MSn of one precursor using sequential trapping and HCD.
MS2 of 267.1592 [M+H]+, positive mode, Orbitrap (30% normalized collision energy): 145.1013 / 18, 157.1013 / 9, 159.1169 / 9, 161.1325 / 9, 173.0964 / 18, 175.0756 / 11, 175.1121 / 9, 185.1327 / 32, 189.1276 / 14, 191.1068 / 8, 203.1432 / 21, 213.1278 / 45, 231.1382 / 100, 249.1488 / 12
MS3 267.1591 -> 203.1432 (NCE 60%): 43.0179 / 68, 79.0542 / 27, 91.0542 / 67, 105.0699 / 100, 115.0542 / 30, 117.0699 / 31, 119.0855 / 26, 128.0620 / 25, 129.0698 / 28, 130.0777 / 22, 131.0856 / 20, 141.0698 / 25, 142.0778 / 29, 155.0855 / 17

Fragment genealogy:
C15H23O4+ -(CH4O3)-> C14H19O+
State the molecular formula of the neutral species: C15H22O4
Structure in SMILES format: CC1=C2CC3C(CCC3(C)O)C(C)(O)CC2OC1=O
What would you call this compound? Zedoalactone c
Anyone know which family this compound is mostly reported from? Zingiberaceae
